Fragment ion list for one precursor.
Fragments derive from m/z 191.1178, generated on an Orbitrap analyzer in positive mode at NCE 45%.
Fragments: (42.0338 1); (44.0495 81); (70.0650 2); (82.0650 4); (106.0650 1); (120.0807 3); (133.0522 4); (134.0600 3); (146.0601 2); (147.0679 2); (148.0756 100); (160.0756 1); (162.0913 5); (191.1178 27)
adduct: [M+H]+
neutral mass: 190.1106
precursor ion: C11H15N2O+
fragments: 162.0913 C10H12NO+; 148.0756 C9H10NO+; 134.0600 C8H8NO+; 133.0522 C8H7NO+; 120.0807 C8H10N+; 82.0650 C5H8N+; 44.0495 C2H6N+
formula: C11H14N2O
rdbe: 6
class: Lupin alkaloids / Cytisine and derivatives
groups: secondary amine; pyridine; piperidine
smiles: O=c1cccc2n1CC1CNCC2C1
name: Cytisine
